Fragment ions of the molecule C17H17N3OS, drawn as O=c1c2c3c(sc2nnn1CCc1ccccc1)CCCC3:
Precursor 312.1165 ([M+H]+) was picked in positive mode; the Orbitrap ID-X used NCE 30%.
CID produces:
91.0536[2] | 105.0694[100] | 109.0755[11] | 166.0680[2] | 180.0474[8] | 204.0451[5] | 208.0535[7] | 266.0994[8] | 312.1164[39]
